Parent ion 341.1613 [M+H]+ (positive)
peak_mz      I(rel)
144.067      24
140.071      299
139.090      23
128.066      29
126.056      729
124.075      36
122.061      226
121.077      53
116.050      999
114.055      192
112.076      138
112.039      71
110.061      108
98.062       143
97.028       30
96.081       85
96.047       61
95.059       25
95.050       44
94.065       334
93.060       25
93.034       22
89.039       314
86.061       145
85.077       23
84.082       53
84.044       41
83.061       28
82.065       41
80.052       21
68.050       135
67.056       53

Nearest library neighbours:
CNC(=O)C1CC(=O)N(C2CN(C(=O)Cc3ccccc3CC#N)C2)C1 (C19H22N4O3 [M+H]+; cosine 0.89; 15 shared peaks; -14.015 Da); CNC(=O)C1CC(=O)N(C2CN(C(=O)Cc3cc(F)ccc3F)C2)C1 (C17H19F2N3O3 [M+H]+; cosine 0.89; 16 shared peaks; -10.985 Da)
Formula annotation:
C18H20N4O3
Groups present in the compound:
amide; lactam; nitrile; benzene ring
Output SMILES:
CNC(=O)C1CC(=O)N(C2CN(C(=O)Cc3cccc(C#N)c3)C2)C1
Instrument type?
Bruker timsTOF Pro 2
Which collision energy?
60 eV
Collision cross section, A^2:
180.9
